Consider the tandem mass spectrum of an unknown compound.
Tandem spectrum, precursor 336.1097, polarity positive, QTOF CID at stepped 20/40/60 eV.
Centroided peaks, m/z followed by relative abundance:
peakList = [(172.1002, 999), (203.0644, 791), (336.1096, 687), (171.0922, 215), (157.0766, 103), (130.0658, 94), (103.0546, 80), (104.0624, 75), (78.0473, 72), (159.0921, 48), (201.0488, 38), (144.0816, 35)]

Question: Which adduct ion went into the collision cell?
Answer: [M+H]+
Question: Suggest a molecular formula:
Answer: C15H15F2N5S
Question: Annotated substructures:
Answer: thioether; benzene ring; imidazole
Question: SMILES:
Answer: Cc1cc(-n2ccnc2)ccc1CSc1nnc(C(F)F)n1C
